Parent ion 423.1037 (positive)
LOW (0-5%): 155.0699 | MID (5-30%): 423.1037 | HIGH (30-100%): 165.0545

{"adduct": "[M+H]+", "formula": "C19H22N2O5S2", "groups": "amide; methoxy; sulfonamide; benzene ring; piperidine; pyrrolidine; thiophene", "smiles": "COc1cc(OC)cc(C(=O)N2CC3CC2CC3NS(=O)(=O)c2cccs2)c1", "instrument": "Orbitrap ID-X", "collision_energy": "NCE 30%"}
